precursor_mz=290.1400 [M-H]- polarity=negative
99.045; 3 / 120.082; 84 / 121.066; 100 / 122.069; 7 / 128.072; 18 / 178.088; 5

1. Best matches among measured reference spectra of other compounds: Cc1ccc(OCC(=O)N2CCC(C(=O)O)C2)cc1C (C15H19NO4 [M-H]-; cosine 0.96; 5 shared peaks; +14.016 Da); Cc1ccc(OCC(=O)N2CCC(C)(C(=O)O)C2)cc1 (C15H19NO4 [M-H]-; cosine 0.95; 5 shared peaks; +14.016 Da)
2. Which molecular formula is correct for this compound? C16H21NO4
3. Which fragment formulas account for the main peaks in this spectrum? 128.072 C6H10NO2-; 121.066 C8H9O-; 120.082 C8H10N-
4. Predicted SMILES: Cc1ccc(C)cc1OCC(=O)NCC1(C(=O)O)CCC1
5. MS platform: Bruker timsTOF Pro 2
6. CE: 40 eV
7. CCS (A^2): 173.5
